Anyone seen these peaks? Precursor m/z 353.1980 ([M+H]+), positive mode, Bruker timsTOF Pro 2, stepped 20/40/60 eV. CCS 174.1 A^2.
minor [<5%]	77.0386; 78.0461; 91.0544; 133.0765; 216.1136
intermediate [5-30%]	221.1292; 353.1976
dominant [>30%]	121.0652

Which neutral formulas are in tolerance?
C13H24N10S (+0.3 ppm), C15H27F3N4S (-0.4 ppm), C20H24N4O2 (+2.3 ppm); 40 CHNOPSFCl formulas within 10 ppm
What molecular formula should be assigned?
C20H24N4O2
What's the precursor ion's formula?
C20H25N4O2+
Functional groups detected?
methoxy, urea, benzene ring, imidazole
Proposed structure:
COc1ccc(CNC(=O)NCCCn2c(C)nc3ccccc32)cc1
Identity:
1-[(4-methoxyphenyl)methyl]-3-[3-(2-methyl-1H-1,3-benzodiazol-1-yl)propyl]urea
